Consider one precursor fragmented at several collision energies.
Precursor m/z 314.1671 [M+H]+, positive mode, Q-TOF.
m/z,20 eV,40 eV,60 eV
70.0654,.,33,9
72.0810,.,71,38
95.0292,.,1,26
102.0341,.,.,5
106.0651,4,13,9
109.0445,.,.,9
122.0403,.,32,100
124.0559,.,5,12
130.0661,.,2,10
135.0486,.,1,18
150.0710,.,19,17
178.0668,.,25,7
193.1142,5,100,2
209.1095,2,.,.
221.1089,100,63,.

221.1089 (C12H14FN2O+) rules the low-energy spectrum, and 122.0403 (C7H5FN+) rules the high-energy one.
What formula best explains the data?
C18H20FN3O
Tentative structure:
CN(CCc1ccncc1)C1CCN(c2ccccc2F)C1=O
